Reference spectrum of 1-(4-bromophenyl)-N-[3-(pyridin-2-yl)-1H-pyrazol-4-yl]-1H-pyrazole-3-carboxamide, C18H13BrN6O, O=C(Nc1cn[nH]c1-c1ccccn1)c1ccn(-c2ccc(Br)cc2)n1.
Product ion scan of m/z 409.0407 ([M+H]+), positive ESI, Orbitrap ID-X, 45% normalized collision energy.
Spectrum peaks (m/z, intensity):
m/z	116.0493	134.0599	142.0524	181.9599	182.0714	187.0614	210.0776	248.9659	266.9764	283.0981	284.1055	391.0299
Rel. Int.	0.052	0.032	0.087	0.023	0.024	0.027	0.024	0.118	1.000	0.046	0.036	0.142
